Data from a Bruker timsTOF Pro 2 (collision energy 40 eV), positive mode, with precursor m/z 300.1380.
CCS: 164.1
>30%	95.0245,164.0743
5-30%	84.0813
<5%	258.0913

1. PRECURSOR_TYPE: [M+H]+
2. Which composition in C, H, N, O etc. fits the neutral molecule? C13H21N3O3S
3. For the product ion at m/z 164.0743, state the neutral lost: C7H8N2O
4. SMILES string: CC(C)n1nccc1C(=O)N1CCC(CS(C)(=O)=O)C1
